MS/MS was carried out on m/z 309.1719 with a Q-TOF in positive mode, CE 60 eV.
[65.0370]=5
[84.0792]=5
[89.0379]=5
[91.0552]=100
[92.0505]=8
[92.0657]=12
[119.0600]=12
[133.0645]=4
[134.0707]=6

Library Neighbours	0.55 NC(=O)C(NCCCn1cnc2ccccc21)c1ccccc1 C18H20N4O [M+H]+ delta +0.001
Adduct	[M+H]+
Candidate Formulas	C18H20N4O (+3.0 ppm), C8H18F2N10O (+4.3 ppm), C18H28S2 (+4.5 ppm); 23 CHNOPSFCl formulas within 10 ppm
Formula	C18H20N4O
Precursor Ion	C18H21N4O+
Fragments	134.0707 C7H8N3+, 92.0505 C6H6N+, 91.0552 C7H7+, 89.0379 C7H5+
Groups	secondary amine; benzene ring; pyridine
Smiles	CCC(NCc1nc(-c2cc(C)ccn2)no1)c1ccccc1
